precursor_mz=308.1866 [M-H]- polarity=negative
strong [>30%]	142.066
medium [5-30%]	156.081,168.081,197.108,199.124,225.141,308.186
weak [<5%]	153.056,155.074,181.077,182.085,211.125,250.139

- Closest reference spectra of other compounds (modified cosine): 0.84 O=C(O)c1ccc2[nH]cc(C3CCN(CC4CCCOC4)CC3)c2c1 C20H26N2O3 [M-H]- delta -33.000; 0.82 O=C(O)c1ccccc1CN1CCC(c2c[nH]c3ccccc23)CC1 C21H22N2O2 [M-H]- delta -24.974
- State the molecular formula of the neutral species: C18H23N5
- Determine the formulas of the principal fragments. 199.124 C13H15N2-; 168.081 C12H10N-; 142.066 C10H8N-
- Best-matching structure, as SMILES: n1cc(CN2CCC(c3c[nH]c4ccccc34)CC2)n(CC)n1
- Which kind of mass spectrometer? Bruker timsTOF Pro 2
- Collision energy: 40 eV
- Collision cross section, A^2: 183.0
